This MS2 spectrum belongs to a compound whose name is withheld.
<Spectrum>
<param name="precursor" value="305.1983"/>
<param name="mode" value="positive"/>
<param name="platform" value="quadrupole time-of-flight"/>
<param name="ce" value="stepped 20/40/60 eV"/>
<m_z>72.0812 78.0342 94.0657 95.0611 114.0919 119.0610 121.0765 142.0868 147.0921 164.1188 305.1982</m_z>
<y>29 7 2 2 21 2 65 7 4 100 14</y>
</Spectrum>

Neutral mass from [M+H]+: 305.1983 - 1.0073 = 304.1910 Da.
14 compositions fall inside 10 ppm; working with C16H24N4O2 (+3.6 ppm; RDBE 7).
Annotated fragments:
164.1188 C9H14N3+, loss of C7H11NO2
121.0765 C7H9N2+, loss of C9H16N2O2
114.0919 C6H12NO+, loss of C10H13N3O
78.0342 C5H4N+, loss of C11H21N3O2
72.0812 C4H10N+, loss of C12H15N3O2; valine immonium
Fragments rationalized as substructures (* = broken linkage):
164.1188 *N1CCN(c2ccccn2)CC1
114.0919 *C(NC(C)=O)C(C)C
78.0342 *c1ccccn1
72.0812 *NC(*)C(C)C
Formula C16H24N4O2 - structure CC(=O)NC(C(=O)N1CCN(c2ccccn2)CC1)C(C)C.
